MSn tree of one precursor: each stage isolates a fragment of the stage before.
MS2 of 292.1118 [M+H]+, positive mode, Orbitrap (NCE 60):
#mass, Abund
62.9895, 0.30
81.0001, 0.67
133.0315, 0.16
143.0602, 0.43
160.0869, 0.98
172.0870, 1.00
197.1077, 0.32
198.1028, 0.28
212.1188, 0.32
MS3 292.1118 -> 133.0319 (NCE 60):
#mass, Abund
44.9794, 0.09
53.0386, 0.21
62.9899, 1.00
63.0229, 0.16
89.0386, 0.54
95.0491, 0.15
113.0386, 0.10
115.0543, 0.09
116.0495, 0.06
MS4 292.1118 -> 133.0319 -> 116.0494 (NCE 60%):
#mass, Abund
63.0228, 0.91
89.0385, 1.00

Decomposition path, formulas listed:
C14H18N3O2S+ -(C9H9N3)-> C5H9O2S+
1. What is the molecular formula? C14H17N3O2S
2. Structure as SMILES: Cc1ccc2ncnc(NCC3(S(C)(=O)=O)CC3)c2c1
